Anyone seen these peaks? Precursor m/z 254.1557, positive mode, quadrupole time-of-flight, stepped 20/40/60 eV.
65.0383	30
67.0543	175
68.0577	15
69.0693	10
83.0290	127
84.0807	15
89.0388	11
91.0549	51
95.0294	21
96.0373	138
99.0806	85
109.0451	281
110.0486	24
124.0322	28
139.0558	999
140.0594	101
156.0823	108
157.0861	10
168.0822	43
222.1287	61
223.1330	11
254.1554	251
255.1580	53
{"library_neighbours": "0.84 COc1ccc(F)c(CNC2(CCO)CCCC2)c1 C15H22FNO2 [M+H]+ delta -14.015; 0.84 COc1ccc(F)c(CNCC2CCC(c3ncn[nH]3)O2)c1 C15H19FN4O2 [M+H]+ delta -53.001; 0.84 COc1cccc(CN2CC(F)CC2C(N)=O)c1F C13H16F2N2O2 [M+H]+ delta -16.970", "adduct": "[M+H]+", "formula": "C14H20FNO2", "rdbe": "5", "smiles": "COCC1(NCc2cc(OC)ccc2F)CCC1"}
